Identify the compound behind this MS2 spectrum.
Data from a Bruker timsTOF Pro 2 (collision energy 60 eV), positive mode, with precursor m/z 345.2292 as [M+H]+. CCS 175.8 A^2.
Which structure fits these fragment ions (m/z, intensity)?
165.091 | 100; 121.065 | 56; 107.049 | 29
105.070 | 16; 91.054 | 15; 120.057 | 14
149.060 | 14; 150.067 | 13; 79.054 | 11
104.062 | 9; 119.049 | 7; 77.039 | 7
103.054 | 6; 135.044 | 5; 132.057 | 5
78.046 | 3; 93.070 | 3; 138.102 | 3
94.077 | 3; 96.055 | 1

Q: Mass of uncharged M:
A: 344.2212
Q: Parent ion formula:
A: C19H29N4O2+
Q: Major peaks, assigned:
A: 165.091 C10H13O2+, 121.065 C8H9O+, 107.049 C7H7O+
Q: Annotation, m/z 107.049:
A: C7H7O+
Q: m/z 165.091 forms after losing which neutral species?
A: C9H16N4
Q: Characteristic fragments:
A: 121.065 = methoxybenzyl, 107.049 = hydroxybenzyl, 91.054 = benzyl/tropylium, 77.039 = phenyl
Q: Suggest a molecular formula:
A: C19H28N4O2
Q: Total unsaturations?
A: 8
Q: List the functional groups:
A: methoxy, tertiary amine, benzene ring
Q: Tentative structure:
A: O(C)c1cc(CN(C)Cc2nnc3n2CCCCC3)c(C)cc1OC
Q: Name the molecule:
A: [(4,5-dimethoxy-2-methylphenyl)methyl](methyl)({5H,6H,7H,8H,9H-[1,2,4]triazolo[4,3-a]azepin-3-yl}methyl)amine
